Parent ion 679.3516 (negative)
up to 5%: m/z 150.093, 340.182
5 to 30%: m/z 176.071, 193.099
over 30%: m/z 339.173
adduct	[2M-H]-
formula	C20H24N2O3
fragments	339.173 C20H23N2O3-, 193.099 C10H13N2O2-, 176.071 C10H10NO2-
smiles	N(CCCc1ccc(O)cc1)C(=O)NC1CCOC1c1ccccc1
instrument	Bruker timsTOF Pro 2
collision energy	stepped 20/40/60 eV
ccs	259.8
